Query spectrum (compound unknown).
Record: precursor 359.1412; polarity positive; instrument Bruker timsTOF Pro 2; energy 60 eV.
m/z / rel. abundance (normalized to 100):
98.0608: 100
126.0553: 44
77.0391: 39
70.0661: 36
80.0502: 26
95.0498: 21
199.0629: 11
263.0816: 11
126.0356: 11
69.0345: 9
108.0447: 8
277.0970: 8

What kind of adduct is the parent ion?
[M+H]+
Monoisotopic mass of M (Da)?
358.1329
Which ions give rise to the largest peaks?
126.0553 C6H8NO2+; 98.0608 C5H8NO+; 77.0391 C6H5+
The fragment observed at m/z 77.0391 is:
C6H5+
Which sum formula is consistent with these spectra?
C19H19FN2O4
Suggested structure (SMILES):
COc1ccccc1Oc1ccc(NC(=O)C2CCNC(=O)C2)cc1F
